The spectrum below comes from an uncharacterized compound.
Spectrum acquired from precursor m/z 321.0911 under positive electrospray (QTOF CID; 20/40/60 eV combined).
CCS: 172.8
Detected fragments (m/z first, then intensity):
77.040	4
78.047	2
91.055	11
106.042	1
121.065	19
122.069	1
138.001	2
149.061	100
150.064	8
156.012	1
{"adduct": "[M+H]+", "neutral_mass": "320.0831", "precursor_ion": "C15H17N2O4S+", "formula": "C15H16N2O4S", "rdbe": "9", "smiles": "COc1ccc(C(=O)NCCc2nc(C(=O)O)cs2)c(C)c1"}
